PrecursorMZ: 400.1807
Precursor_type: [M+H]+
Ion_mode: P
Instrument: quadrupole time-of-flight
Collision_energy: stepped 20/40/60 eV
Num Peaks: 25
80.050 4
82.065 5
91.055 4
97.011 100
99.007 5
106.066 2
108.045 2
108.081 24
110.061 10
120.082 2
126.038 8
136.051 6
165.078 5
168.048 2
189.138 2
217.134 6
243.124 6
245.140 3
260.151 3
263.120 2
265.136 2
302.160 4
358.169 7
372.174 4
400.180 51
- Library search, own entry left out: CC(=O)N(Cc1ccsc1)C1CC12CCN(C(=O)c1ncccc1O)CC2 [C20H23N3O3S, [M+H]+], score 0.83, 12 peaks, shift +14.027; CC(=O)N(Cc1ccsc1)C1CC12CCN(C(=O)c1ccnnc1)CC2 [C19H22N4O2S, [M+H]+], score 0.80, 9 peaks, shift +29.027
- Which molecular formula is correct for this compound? C20H25N5O2S
- Determine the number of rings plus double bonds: 11
- Report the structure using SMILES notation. C=CCn1cc(C(=O)N2CCC3(CC2)CC3N(Cc2ccsc2)C(C)=O)nn1
